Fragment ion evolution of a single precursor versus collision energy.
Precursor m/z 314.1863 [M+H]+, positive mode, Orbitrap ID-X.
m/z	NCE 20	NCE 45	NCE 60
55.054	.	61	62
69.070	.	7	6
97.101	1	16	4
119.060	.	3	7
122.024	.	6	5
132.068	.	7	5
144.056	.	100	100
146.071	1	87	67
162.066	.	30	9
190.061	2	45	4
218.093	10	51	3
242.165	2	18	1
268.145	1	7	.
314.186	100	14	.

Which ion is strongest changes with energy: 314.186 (C18H24N3O2+) at the low end, 144.056 (C8H6N3+) at the high end.
Fragments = 242.165 C15H20N3+; 218.093 C11H12N3O2+; 190.061 C9H8N3O2+; 162.066 C8H8N3O+; 146.071 C8H8N3+; 144.056 C8H6N3+; 97.101 C7H13+; 55.054 C4H7+
Formula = C18H23N3O2
Smiles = C1CC(Nc2nc3ccccc3nc2C(=O)OCC)CCC1C
